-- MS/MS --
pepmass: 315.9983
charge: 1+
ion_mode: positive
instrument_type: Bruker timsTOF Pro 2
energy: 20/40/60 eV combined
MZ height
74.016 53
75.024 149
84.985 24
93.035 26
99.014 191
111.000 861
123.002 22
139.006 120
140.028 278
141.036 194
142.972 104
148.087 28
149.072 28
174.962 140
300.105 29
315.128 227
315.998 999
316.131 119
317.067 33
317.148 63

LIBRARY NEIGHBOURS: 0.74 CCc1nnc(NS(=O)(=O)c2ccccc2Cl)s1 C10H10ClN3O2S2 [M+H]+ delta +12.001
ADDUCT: [M+H-CH3OH]+
NEUTRAL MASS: 347.0165
FORMULA: C12H14ClN3O3S2
FRAGMENTS: 140.028 C5H6N3S+; 111.000 C6H4Cl+; 75.024 C6H3+
NAME: 2-chloro-N-[3-(2-methoxypropan-2-yl)-1,2,4-thiadiazol-5-yl]benzene-1-sulfonamide
SMILES: COC(C)(C)c1nsc(NS(=O)(=O)c2ccccc2Cl)n1
